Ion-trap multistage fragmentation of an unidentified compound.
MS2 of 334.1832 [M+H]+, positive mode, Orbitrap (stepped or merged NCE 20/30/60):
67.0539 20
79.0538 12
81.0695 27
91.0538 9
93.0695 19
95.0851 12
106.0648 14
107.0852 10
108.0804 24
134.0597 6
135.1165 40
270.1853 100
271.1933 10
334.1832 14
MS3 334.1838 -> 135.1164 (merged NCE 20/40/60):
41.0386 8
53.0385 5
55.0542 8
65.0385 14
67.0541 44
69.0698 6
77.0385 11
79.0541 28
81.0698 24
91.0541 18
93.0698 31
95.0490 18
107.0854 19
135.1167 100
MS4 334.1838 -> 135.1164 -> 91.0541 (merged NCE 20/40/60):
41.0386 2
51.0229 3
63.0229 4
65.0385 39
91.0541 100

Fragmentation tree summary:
C19H28NO2S+ -(C9H13NO2S)-> C10H15+ -(C3H8)-> C7H7+
Identify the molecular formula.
C19H27NO2S
Exam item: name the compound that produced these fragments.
N-[3-(methanesulfinylmethyl)phenyl]-decahydronaphthalene-2-carboxamide
Compound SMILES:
C[S+]([O-])Cc1cccc(NC(=O)C2CCC3CCCCC3C2)c1
